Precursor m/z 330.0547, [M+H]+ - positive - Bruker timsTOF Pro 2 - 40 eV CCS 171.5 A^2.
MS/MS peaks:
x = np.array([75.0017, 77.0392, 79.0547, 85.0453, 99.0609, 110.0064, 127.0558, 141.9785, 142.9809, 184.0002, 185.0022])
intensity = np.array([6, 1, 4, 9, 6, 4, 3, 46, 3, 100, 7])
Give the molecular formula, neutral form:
C13H13F2N3OS2
Formula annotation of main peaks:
184.0002 C6H6N3S2+, 99.0609 C6H8F+, 85.0453 C5H6F+
Name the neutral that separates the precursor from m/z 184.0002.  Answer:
C7H8F2O
Proposed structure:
O=C(CC1CCCC1(F)F)Nc1nc(-c2ccsc2)ns1
